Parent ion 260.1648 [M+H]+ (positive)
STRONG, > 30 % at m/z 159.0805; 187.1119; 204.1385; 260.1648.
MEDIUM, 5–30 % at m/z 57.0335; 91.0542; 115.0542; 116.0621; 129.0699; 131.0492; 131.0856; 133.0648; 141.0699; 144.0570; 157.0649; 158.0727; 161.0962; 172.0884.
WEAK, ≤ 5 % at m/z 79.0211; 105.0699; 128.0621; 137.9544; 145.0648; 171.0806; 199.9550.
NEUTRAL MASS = 259.1572
FORMULA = C16H21NO2
PRECURSOR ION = C16H22NO2+
CLASS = Benzenoids / Indanes
SMILES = CCC(=O)NCCC1CCc2ccc3c(c21)CCO3
NAME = Ramelteon
INSTRUMENT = Orbitrap ID-X, MSn scans merged into one pseudo-MS2
COLLISION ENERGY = NCE 15/20/30/40/60 merged
